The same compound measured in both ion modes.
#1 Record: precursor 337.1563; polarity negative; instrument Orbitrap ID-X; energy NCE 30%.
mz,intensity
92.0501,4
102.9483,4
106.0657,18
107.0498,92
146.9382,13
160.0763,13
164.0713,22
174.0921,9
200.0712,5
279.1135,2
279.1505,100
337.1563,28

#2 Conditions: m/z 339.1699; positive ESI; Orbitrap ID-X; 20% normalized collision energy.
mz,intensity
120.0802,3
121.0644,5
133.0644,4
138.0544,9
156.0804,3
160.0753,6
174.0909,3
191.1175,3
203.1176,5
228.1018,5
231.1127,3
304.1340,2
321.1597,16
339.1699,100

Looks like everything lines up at 338.1636 from 337.1563 as [M-H]-; 338.1626 from 339.1699 as [M+H]+ neutral.
FORMULA: C20H22N2O3
FRAGMENTS: from the [M+H]+ precursor, 321.1597 C20H21N2O2+, 228.1018 C14H14NO2+, 203.1176 C12H15N2O+, 160.0753 C10H10NO+, 138.0544 C7H8NO2+
SMILES: Cc1ccccc1OCC(=O)NCC1CC(=O)N(c2ccccc2)C1
